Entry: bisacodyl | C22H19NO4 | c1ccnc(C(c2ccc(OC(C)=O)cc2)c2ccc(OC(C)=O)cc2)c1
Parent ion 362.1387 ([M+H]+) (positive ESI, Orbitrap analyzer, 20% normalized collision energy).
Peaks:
184.0758 <1.00> = C12H10NO+
226.0865 <0.47> = C14H12NO2+
362.1386 <0.77> = C22H20NO4+
